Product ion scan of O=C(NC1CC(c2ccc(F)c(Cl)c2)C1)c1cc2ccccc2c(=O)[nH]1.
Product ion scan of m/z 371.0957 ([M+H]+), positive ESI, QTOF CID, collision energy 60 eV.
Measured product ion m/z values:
[89.039,70] C7H5+
[115.054,2] C9H7+
[117.034,17]
[127.055,7]
[128.062,5] C10H8+
[133.045,14] C9H6F+
[143.007,18] C7H5ClF+
[144.045,100]
[146.053,10] C10H7F+
[147.061,26] C10H8F+
[148.069,19] C10H9F+
